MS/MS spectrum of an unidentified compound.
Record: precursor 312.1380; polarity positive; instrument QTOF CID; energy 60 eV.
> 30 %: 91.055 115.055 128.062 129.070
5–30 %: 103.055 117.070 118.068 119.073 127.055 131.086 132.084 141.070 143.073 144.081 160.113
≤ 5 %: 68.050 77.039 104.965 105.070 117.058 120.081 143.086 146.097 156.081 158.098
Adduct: [M+H]+
Neutral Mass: 311.1304
Precursor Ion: C14H22N3O3S+
Fragments: 131.086 C10H11+; 129.070 C10H9+; 128.062 C10H8+; 127.055 C10H7+; 117.070 C9H9+; 115.055 C9H7+; 103.055 C8H7+; 91.055 C7H7+
Diagnostic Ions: 91.055 = benzyl/tropylium
Formula: C14H21N3O3S
Rdbe: 6
Groups: amide, primary amine, sulfonamide, benzene ring, pyrrolidine
Smiles: CNS(=O)(=O)CC(=O)N1CC(CN)C(c2ccccc2)C1
Name: 2-[(3R,4R)-3-(aminomethyl)-4-phenylpyrrolidin-1-yl]-N-methyl-2-oxoethane-1-sulfonamide
